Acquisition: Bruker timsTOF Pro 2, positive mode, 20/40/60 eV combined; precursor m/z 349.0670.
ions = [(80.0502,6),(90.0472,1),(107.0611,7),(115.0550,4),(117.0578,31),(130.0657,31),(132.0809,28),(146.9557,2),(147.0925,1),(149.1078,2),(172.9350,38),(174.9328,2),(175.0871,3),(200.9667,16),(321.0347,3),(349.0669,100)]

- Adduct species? [M+H]+
- So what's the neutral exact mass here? 348.0586
- Best-fit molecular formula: C15H17BrN4O
- Identify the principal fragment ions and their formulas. 172.9350 C4H2BrN2O+; 130.0657 C9H8N+; 117.0578 C8H7N+
- Moieties: amide; pyridine; pyrazole; aryl bromide
- Any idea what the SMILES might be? CCn1ncc(Br)c1C(=O)NC(c1cccnc1)C1CC1
